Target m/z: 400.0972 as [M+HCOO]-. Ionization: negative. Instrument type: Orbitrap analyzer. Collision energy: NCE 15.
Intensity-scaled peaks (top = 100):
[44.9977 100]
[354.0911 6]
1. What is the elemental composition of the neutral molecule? C18H17N3O3S
2. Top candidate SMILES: CNC(=O)c1ccc(S(=O)(=O)N(C)c2cccc3cccnc23)cc1
